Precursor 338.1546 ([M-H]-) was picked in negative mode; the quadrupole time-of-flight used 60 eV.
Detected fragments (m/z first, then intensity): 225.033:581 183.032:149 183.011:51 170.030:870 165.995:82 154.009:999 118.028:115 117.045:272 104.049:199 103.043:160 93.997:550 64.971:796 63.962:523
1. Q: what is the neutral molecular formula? C16H25N3O3S
2. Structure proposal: CNS(=O)(=O)c1ccc(CNC(=O)N(C)CC2CCCC2)cc1
3. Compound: 3-(cyclopentylmethyl)-3-methyl-1-{[4-(methylsulfamoyl)phenyl]methyl}urea
